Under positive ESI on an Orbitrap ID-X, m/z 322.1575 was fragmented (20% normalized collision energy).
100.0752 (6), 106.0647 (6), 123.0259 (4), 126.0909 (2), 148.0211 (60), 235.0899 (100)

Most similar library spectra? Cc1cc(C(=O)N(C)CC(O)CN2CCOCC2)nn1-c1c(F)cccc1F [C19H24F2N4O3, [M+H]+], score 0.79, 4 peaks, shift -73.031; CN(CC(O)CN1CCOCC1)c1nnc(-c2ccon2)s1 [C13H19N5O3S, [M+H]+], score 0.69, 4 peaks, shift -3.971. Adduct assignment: [M+H]+. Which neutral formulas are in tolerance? C15H25ClFNO3 (-1.5 ppm), C16H23N3O2S (-2.7 ppm), C14H22F3N3S (+4.9 ppm); 18 CHNOPSFCl formulas within 5 ppm. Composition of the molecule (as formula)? C16H23N3O2S. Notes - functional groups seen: amide, tertiary amine, aniline nitrogen, benzene ring, morpholine. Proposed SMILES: CCCC(=O)NC(=S)Nc1ccc(CN2CCOCC2)cc1.
